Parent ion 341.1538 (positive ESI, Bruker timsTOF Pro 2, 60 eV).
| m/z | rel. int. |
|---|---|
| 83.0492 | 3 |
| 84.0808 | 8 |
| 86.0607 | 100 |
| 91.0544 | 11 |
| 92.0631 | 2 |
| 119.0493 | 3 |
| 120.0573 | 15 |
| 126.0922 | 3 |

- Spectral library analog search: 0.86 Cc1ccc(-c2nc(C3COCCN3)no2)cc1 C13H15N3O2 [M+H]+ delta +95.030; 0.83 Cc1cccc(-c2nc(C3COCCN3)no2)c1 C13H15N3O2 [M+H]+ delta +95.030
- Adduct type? [M+H]+
- What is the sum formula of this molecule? C16H24N2O4S
- Fragment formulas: 120.0573 C8H8O+, 91.0544 C7H7+, 86.0607 C4H8NO+, 84.0808 C5H10N+, 83.0492 C5H7O+
- Does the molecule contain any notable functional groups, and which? lactam; sulfone; tertiary amine; benzene ring
- What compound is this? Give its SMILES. CC1(C)CC(=O)NCCN1CCOc1cccc(S(C)(=O)=O)c1
